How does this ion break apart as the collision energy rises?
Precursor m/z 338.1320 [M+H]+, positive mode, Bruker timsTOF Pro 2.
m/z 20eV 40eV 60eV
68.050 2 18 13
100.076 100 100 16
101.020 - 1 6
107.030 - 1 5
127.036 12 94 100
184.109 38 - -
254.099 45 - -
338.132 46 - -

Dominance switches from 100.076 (C5H10NO+) to 127.036 (C7H5F2+) across the collision energy range.
Q: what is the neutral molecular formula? C16H17F2N3O3. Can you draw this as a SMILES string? COC1CC(c2nc(C)no2)N(C(=O)Cc2cc(F)ccc2F)C1. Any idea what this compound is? 2-(2,5-difluorophenyl)-1-[(2R,4R)-4-methoxy-2-(3-methyl-1,2,4-oxadiazol-5-yl)pyrrolidin-1-yl]ethan-1-one.
